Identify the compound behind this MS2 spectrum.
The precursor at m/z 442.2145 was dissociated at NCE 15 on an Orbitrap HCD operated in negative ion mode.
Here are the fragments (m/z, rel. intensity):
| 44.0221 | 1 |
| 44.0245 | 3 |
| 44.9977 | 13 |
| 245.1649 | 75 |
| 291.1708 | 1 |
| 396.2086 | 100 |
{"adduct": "[M+HCOO]-", "neutral_mass": "397.2166", "precursor_ion": "C24H29FN3O4-", "fragments": "396.2086 C23H27FN3O2-, 245.1649 C15H21N2O-", "neutral_losses": "CH2O2 (formic acid from the adduct) to 396.2086", "formula": "C23H28FN3O2", "rdbe": "11", "groups": "amide, urea, benzene ring, piperidine, aryl fluoride", "smiles": "Cc1ccc(CNC(=O)C2(C)CCN(C(=O)Nc3ccc(C)c(F)c3)CC2)cc1", "name": "N1-(3-FLUORO-4-METHYLPHENYL)-4-METHYL-N4-[(4-METHYLPHENYL)METHYL]PIPERIDINE-1,4-DICARBOXAMIDE"}
